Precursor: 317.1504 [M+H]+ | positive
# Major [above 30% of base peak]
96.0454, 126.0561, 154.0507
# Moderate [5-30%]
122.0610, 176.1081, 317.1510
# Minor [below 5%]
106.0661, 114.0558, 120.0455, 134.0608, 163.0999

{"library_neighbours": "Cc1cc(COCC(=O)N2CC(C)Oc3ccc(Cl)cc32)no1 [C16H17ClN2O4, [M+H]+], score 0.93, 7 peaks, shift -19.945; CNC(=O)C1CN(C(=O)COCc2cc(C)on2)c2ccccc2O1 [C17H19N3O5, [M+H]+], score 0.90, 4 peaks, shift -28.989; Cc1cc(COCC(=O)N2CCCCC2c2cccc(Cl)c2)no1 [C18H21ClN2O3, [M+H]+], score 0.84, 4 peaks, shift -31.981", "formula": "C17H20N2O4", "fragments": "176.1081 C11H14NO+, 154.0507 C7H8NO3+, 134.0608 C8H8NO+, 126.0561 C6H8NO2+, 122.0610 C7H8NO+, 96.0454 C5H6NO+", "smiles": "CCC1CN(C(=O)COCc2cc(C)on2)c2ccccc2O1", "name": "1-(2-ethyl-3,4-dihydro-2H-1,4-benzoxazin-4-yl)-2-[(5-methyl-1,2-oxazol-3-yl)methoxy]ethan-1-one", "instrument": "Bruker timsTOF Pro 2", "collision_energy": "20/40/60 eV combined", "ccs": "174.4"}
